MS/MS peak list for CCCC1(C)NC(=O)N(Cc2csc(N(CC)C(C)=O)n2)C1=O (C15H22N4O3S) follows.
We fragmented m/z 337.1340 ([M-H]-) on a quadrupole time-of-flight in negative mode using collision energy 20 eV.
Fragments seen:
<peaks>
	337.1332:1.00
	295.1229:0.91
	155.0821:0.61
	296.1354:0.05
	182.0421:0.05
	225.0544:0.02
</peaks>
